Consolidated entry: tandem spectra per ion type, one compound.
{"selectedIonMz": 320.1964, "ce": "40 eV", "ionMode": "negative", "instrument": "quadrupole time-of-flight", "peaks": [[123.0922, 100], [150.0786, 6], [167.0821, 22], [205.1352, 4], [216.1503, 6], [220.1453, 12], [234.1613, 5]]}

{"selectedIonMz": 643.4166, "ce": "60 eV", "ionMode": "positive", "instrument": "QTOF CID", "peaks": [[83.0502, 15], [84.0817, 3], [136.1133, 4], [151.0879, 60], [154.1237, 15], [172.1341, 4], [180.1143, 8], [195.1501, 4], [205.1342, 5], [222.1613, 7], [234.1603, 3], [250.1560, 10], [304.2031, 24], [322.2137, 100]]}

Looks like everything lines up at 321.2037 from 320.1964 as [M-H]-, 321.2047 from 643.4166 as [2M+H]+ neutral.
{"formula": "C17H27N3O3", "fragments": "from the [M-H]- precursor, 234.1613 C13H20N3O-; 220.1453 C12H18N3O-; 216.1503 C13H18N3-; 150.0786 C8H10N2O-; 123.0922 C7H11N2-", "smiles": "CC1(C)CN(C(=O)c2cc(C(C)(C)C)n[nH]2)CC2(CCOC2)O1"}
